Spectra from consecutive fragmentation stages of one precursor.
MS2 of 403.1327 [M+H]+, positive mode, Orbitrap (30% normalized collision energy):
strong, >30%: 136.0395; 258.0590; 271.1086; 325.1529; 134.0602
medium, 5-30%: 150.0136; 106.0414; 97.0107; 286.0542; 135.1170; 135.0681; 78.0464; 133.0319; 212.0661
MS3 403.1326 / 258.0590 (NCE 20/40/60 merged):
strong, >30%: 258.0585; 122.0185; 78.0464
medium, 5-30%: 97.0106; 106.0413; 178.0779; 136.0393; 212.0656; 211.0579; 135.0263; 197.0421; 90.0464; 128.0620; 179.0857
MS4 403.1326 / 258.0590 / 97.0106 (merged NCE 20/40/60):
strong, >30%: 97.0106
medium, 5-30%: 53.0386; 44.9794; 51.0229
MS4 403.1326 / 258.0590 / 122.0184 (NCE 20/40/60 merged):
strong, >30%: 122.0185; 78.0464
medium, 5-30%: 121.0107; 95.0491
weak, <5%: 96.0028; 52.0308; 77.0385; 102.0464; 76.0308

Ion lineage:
C20H23N2O5S+, minus C6H11NO3 gives C14H12NO2S+, minus C9H7NO2 gives C5H5S+
C20H23N2O5S+, minus C6H11NO3 gives C14H12NO2S+, minus C7H6NO2 gives C7H6S+
- Molecular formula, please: C20H22N2O5S
- Best-matching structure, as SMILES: CCOC(=O)C1CSC(Cc2ccc(OCc3ccc([N+](=O)[O-])cc3)cc2)N1
